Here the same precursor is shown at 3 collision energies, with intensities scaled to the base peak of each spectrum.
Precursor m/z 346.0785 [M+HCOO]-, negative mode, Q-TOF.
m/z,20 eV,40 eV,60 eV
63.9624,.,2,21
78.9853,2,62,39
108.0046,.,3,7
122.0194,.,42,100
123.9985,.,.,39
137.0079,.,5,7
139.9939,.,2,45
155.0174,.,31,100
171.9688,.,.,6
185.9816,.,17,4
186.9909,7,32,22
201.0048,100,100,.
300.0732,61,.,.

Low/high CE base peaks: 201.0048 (C8H9O2S2-) / 122.0194 (C7H6S-).
Q: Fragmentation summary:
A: 300.0732 C13H18NO3S2-, 201.0048 C8H9O2S2-, 186.9909 C7H7O2S2-, 185.9816 C7H6O2S2-, 155.0174 C7H7O2S-, 139.9939 C6H4O2S-, 123.9985 C6H4OS-, 122.0194 C7H6S-
Q: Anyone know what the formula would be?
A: C13H19NO3S2
Q: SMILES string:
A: CC(C)CNC(=O)CSc1ccc(S(C)(=O)=O)cc1
